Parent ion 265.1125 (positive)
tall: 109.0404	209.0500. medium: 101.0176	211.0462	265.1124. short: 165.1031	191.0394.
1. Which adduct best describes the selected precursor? [M+H]+
2. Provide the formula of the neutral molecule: C12H16N4OS
3. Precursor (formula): C12H17N4OS+
4. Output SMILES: Cc1cc(C(=O)Nc2nccs2)nn1C(C)(C)C
5. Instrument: Bruker timsTOF Pro 2
6. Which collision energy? 20 eV
7. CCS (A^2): 161.4
